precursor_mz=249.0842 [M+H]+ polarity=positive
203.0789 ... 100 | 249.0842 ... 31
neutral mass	248.0773
candidate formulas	C10H11F3N2O2 (-1.4 ppm), C13H10F2N2O (+3.2 ppm), C11H15F2O2P (-3.4 ppm), C7H12N4O6 (+5.0 ppm); 9 CHNOPSFCl formulas within 5 ppm
formula	C10H11F3N2O2
smiles	FC(F)(F)c1cc(C2CC2)n(C(C)C(=O)O)n1
instrument	Orbitrap ID-X
collision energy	20% (normalized)
